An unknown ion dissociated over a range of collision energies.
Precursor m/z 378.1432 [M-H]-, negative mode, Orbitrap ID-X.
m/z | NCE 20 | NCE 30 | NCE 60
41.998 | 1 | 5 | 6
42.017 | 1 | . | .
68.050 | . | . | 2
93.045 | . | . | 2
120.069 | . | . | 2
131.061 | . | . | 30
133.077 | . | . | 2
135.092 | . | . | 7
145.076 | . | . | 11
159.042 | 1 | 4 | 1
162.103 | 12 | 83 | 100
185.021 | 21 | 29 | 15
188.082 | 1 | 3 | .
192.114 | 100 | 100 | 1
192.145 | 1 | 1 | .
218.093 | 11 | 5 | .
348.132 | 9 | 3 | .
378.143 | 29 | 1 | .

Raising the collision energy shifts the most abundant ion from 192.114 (C10H14N3O-) to 162.103 (C9H12N3-).
Fragments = 218.093 C11H12N3O2-; 192.114 C10H14N3O-; 162.103 C9H12N3-; 145.076 C9H9N2-; 131.061 C8H7N2-
Formula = C19H20F3N3O2
Smiles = O=C(Cc1ccc(C(F)(F)F)cc1)N1CCc2[nH]cnc2C12CCOCC2
